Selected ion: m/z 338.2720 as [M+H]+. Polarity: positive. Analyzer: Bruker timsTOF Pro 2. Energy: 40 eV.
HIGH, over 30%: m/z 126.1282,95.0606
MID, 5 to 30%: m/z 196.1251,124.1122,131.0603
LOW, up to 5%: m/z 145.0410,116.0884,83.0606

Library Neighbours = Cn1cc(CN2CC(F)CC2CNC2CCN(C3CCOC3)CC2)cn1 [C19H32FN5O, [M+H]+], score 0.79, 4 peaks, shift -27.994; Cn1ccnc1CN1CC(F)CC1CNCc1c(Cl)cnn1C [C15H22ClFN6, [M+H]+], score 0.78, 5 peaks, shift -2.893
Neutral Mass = 337.2642
Formula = C18H32FN5
Rdbe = 5
Smiles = CC(NCC1CC(F)CN1Cc1nccn1C)C1CCN(C)CC1
